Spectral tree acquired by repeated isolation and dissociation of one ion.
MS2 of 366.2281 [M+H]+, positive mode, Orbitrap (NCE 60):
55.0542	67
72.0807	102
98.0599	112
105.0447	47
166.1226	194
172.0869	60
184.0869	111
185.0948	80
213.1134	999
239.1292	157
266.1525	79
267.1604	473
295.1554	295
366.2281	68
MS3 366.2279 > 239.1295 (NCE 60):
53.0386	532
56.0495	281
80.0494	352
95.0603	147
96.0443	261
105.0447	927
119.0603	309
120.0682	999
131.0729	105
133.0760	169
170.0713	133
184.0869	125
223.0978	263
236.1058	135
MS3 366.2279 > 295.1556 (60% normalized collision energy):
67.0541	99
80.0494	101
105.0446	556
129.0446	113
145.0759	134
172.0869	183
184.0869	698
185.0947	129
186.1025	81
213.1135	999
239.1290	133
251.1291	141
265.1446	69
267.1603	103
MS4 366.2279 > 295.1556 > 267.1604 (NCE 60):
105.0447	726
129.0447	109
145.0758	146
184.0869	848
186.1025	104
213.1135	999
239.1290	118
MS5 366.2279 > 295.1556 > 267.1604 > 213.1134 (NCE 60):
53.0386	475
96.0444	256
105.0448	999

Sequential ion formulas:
C21H28N5O+ -(C7H13NO)-> C14H15N4+
C21H28N5O+ -(C4H9N)-> C17H19N4O+ -(CO)-> C16H19N4+ -(C4H6)-> C12H13N4+
Assigned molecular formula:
C21H27N5O
Assigned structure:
C1CN(c2cc(CC)nc(-c3ccccn3)n2)CCC1C(=O)N1CCCC1
